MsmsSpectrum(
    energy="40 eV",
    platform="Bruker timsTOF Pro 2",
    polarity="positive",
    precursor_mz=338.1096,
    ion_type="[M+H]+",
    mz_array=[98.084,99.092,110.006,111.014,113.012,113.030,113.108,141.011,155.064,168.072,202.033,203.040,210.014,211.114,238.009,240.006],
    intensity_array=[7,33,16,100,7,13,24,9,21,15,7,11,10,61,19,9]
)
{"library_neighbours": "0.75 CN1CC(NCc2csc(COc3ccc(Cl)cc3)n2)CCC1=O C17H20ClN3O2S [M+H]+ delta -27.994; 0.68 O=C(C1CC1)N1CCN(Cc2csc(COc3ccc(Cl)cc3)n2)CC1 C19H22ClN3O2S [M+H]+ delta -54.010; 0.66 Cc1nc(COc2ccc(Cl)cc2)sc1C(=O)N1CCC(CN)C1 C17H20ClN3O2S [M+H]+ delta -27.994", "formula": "C16H20ClN3OS", "fragments": "238.009 C11H9ClNOS+; 168.072 C8H12N2S+; 155.064 C7H11N2S+; 113.108 C6H13N2+; 113.030 C5H7NS+; 111.014 C5H5NS+; 110.006 C5H4NS+; 99.092 C5H11N2+", "rdbe": "8", "smiles": "CC1CN(Cc2csc(COc3ccc(Cl)cc3)n2)CCN1"}
